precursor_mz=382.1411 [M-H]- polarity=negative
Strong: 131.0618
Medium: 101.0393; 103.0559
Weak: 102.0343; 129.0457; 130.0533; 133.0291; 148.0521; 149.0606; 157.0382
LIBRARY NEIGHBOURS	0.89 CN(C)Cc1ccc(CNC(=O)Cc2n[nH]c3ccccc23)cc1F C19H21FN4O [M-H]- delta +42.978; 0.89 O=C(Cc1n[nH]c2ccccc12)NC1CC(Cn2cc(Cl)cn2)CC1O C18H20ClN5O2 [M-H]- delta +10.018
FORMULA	C20H21N3O5
SMILES	COc1ccc(C(CC(=O)O)NC(=O)Cc2n[nH]c3ccccc23)cc1OC
INSTRUMENT	Bruker timsTOF Pro 2
COLLISION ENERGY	60 eV
CCS	195.4
